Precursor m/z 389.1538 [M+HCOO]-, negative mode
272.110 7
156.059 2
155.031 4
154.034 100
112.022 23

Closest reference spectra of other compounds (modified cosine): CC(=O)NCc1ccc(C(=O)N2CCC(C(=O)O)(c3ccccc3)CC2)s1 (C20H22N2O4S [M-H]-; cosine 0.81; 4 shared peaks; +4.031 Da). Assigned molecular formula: C19H24N2O2S. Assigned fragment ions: 272.110 C16H18NOS-, 154.034 C7H8NOS-, 112.022 C5H6NS-. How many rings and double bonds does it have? 9. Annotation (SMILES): CC(=O)NCc1ccc(C(=O)NCC(C)(C)c2ccc(C)cc2)s1. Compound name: 5-(acetamidomethyl)-N-[2-methyl-2-(4-methylphenyl)propyl]thiophene-2-carboxamide. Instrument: Bruker timsTOF Pro 2. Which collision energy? 40 eV. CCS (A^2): 276.4.
